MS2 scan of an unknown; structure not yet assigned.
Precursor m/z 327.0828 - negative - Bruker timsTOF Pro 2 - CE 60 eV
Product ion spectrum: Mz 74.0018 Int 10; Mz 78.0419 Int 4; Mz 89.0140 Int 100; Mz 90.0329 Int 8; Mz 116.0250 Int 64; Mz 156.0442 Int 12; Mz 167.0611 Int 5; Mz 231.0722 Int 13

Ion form [M-H]-; neutral M computed as 327.0828 + 1.0073 = 328.0901.
Candidate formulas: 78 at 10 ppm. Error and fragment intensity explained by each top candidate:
C13H15F2N4O2P 0.0 ppm, 100%
C14H15ClF2N4O -0.5 ppm, 98%
C12H11F3N6O2 +1.6 ppm, 100%
C14H17FN2O4S +2.3 ppm, 100%
C9H13ClN10O2 -3.3 ppm, 100%
Fragments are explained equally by C14H15ClF2N4O and C12H11F3N6O2; identified formula C14H15ClF2N4O (-0.5 ppm, RDBE 8).
Interpreting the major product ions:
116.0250 C6H2N3-, loss of C8H12ClF2NO
90.0329 C6H4N-, loss of C8H10ClF2N3O
Annotation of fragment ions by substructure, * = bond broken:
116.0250 *c1ccc2nnc(*)n2c1
What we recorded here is N-({6-chloro-[1,2,4]triazolo[4,3-a]pyridin-3-yl}methyl)-1-(difluoromethyl)cyclopentane-1-carboxamide, with formula C14H15ClF2N4O and SMILES O=C(NCc1nnc2ccc(Cl)cn12)C1(C(F)F)CCCC1.
